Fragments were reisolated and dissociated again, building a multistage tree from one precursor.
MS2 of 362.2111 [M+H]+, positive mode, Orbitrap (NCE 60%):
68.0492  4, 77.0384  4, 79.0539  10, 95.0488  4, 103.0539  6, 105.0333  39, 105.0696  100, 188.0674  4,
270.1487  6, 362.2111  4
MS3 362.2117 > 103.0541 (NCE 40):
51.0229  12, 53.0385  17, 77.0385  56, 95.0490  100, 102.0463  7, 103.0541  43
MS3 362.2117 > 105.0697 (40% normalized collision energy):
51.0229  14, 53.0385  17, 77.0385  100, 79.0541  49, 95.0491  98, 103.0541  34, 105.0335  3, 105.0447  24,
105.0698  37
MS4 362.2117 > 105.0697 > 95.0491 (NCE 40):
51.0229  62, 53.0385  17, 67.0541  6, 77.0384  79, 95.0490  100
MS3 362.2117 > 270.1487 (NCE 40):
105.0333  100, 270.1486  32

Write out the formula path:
C24H28NO2+ -(C16H21NO2)-> C8H7+
C24H28NO2+ -(C16H19NO2)-> C8H9+
C24H28NO2+ -(C7H8)-> C17H20NO2+
{"formula": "C24H27NO2", "smiles": "O=C(OC1C2CCC1C1CN(CCc3ccccc3)CC12)c1ccccc1"}
